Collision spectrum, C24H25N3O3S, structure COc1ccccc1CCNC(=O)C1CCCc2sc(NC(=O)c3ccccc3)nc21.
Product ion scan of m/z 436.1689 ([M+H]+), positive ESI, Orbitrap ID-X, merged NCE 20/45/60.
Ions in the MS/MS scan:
mz,height,label
77.0383,35,C6H5+
79.0538,25,C6H7+
95.0487,67,C6H7O+
101.1068,27,
105.0331,999,C7H5O+
105.0695,122,C8H9+
135.0800,470,C9H11O+
152.1065,23,C9H14NO+
174.0246,25,C9H6N2S+
257.0740,204,C14H13N2OS+
285.0692,29,C15H13N2O2S+
436.1685,738,C24H26N3O3S+
